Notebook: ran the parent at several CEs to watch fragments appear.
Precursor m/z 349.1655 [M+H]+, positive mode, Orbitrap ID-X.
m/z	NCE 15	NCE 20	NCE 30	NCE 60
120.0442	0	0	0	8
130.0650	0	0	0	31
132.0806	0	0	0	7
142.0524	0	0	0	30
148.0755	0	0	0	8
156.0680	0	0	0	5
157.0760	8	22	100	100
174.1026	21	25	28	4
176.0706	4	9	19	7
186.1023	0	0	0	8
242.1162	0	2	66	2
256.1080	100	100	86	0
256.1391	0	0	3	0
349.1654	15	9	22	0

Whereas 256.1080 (C14H14N3O2+) is the most intense fragment under gentle conditions, 157.0760 (C10H9N2+) prevails under harsh ones.
{"fragments": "256.1080 C14H14N3O2+; 176.0706 C10H10NO2+; 174.1026 C10H12N3+; 157.0760 C10H9N2+; 142.0524 C9H6N2+; 130.0650 C9H8N+", "formula": "C20H20N4O2", "smiles": "Cc1[nH]c2ccccc2c1C=NNC(=O)CCC(=O)Nc1ccccc1"}
